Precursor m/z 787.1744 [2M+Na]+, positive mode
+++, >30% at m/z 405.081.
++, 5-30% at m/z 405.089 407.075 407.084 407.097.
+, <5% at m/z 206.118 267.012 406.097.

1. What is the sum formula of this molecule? C18H20ClFN2O2S
2. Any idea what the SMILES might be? CN(Cc1ccc(Cl)s1)C(=O)CN1CCOC(c2ccc(F)cc2)C1
3. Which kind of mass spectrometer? Bruker timsTOF Pro 2
4. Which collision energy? stepped 20/40/60 eV
5. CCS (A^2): 260.2
